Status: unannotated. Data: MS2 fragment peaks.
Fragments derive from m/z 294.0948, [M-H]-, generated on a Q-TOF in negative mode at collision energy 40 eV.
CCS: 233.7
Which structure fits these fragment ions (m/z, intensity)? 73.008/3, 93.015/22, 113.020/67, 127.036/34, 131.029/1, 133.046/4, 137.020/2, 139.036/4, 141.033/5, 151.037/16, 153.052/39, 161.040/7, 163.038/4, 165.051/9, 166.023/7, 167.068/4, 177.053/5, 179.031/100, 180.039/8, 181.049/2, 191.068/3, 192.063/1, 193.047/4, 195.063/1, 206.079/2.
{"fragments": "179.031 C10H5F2O-, 153.052 C9H7F2-, 113.020 C6H3F2-", "formula": "C15H15F2NO3", "rdbe": "8", "smiles": "O=C(O)CN(C(=O)C1CC1c1ccc(F)c(F)c1)C1CC1"}
